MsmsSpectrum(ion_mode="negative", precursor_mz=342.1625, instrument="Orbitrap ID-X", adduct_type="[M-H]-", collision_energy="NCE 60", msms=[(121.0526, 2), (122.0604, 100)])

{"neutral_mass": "343.1696", "precursor_ion": "C19H21FN3O2-", "formula": "C19H22FN3O2", "rdbe": "10", "groups": "amide, phenol, tertiary amine, aniline nitrogen, benzene ring, piperazine, aryl fluoride", "smiles": "Cc1ccc(O)c(NC(=O)CN2CCN(c3ccc(F)cc3)CC2)c1"}
